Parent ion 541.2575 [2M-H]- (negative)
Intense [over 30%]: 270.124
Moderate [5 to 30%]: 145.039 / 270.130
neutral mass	271.1321
formula	C15H17N3O2
instrument	Bruker timsTOF Pro 2
collision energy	stepped 20/40 eV
ccs	235.5
